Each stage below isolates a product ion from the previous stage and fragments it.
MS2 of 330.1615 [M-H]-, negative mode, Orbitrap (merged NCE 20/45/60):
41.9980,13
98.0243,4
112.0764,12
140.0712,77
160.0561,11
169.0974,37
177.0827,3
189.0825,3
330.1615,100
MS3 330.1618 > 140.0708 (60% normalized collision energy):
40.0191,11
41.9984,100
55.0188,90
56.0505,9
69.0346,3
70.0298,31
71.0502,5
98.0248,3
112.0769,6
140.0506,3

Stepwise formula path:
C18H21FN3O2- -(C11H11FN2)-> C7H10NO2-
Q: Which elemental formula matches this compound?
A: C18H22FN3O2
Q: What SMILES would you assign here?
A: CC(C)NC(=O)C1CC(=O)N(CCc2c[nH]c3ccc(F)cc23)C1
